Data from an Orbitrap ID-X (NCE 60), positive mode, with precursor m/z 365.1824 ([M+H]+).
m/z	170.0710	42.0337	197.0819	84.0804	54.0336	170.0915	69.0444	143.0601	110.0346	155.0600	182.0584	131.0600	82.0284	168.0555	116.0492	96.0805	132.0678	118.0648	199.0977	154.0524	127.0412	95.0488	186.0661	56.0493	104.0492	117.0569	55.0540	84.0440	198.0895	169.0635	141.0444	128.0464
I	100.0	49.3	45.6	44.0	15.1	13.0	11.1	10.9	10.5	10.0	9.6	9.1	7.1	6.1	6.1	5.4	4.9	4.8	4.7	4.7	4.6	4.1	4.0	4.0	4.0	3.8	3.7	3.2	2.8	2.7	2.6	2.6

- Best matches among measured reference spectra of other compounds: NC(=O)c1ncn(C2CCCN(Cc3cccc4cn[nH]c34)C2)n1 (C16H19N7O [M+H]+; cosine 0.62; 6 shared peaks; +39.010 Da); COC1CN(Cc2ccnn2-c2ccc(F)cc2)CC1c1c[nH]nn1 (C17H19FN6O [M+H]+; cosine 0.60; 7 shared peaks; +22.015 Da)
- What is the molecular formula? C18H20N8O
- Any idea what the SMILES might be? Cc1c(C(=O)Nc2[nH]nc3c2c(-c2ccccc2)nn3C)nnn1C(C)C
